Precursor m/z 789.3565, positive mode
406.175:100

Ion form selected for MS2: [2M+Na]+
Monoisotopic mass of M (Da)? 383.1845
Formula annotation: C21H25N3O4
Formula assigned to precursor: C42H50N6NaO8+
Write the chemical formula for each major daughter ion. 406.175 C21H25N3NaO4+
Instrument: Bruker timsTOF Pro 2
CE: 20 eV
CCS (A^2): 271.2
